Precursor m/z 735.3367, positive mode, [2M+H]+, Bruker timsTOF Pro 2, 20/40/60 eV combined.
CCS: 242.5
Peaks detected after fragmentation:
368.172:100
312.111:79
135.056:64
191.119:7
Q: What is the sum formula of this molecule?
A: C19H21N5O3
Q: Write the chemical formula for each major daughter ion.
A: 368.172 C19H22N5O3+, 312.111 C15H14N5O3+, 135.056 C7H7N2O+
Q: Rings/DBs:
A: 12
Q: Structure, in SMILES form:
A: CC(C)(C)n1nc(C(=O)Nc2ccc(-c3noc(=O)[nH]3)cc2)cc1C1CC1
